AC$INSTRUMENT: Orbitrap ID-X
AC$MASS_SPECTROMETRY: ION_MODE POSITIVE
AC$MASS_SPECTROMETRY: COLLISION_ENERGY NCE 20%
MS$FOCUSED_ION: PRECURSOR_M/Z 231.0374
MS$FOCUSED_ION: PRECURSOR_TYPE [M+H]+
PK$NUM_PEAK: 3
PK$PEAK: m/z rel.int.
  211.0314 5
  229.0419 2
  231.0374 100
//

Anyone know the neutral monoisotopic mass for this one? 230.0303. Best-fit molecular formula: C9H5F3N2O2. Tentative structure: O=C(O)c1ccn2cc(C(F)(F)F)nc2c1.
